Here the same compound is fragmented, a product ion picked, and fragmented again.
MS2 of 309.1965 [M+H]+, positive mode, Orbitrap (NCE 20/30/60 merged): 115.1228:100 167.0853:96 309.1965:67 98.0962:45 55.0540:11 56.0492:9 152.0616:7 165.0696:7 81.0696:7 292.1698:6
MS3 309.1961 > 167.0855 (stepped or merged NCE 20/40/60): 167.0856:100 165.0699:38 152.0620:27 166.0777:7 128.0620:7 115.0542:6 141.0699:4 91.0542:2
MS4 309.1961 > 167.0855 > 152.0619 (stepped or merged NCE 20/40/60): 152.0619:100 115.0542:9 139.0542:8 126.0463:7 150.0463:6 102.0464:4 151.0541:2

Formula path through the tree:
C20H25N2O+ -(C7H14N2O)-> C13H11+ -(CH3)-> C12H8+
What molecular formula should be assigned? C20H24N2O. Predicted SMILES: CC1CC(CN)CN1C(=O)Cc1ccc(-c2ccccc2)cc1.
